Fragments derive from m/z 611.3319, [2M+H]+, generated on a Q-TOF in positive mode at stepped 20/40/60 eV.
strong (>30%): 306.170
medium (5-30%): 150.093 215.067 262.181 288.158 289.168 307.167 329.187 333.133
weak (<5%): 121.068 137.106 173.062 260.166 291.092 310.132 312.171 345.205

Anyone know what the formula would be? C17H23NO4. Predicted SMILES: CCCCN1C(=O)CCC(C(=O)O)C1c1ccc(OC)cc1.
